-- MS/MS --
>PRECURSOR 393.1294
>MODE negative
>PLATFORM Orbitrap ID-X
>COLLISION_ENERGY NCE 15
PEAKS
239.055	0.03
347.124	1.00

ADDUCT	[M+HCOO]-
FORMULA	C16H15F3N6
FRAGMENTS	347.124 C16H14F3N6-
SMILES	Cc1c(CNc2cc(C(F)(F)F)nc(-c3cccnc3)n2)cnn1C
